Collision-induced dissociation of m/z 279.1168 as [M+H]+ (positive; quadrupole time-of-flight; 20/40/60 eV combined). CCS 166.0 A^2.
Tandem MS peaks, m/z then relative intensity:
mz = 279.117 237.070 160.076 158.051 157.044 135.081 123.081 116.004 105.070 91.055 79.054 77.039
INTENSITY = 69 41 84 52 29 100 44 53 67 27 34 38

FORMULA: C14H18N2O2S
SMILES: CCCSc1nnc(COc2cc(C)ccc2C)o1
